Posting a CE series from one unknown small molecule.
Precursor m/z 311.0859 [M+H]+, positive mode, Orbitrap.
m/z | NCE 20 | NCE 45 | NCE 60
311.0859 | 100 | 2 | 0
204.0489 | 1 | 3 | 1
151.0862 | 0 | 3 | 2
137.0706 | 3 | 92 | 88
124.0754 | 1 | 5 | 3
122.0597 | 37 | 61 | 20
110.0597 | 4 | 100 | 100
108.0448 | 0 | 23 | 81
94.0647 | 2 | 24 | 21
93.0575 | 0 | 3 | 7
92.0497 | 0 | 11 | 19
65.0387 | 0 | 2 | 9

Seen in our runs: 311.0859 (C14H16FN2O3S+) tops the low-energy scan, 110.0597 (C6H8NO+) tops the high-energy scan.
Q: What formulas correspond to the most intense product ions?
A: 137.0706 C7H9N2O+; 122.0597 C7H8NO+; 110.0597 C6H8NO+; 108.0448 C6H6NO+; 94.0647 C6H8N+; 92.0497 C6H6N+
Q: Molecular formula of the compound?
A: C14H15FN2O3S
Q: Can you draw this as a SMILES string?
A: COc1ncccc1CN(C)S(=O)(=O)c1ccccc1F
Q: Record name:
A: 2-FLUORO-N-[(2-METHOXYPYRIDIN-3-YL)METHYL]-N-METHYLBENZENE-1-SULFONAMIDE
